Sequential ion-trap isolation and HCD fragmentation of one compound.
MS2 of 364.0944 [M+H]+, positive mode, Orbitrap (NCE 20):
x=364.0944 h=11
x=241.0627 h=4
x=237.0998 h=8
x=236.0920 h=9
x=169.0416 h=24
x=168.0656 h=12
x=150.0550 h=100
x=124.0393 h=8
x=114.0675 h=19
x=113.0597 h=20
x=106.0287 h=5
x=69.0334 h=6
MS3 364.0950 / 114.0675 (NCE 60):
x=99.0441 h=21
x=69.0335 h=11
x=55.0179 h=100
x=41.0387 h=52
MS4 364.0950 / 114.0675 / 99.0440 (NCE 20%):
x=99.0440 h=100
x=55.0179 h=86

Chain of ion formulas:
C18H19ClNO5+, minus C12H9ClNO3 gives C6H10O2+, minus CH3 gives C5H7O2+
formula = C18H18ClNO5
smiles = CC(C)(Oc1ccc(Cl)cc1)C(=O)OCCOC(=O)c1cccnc1
name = Etofibrate
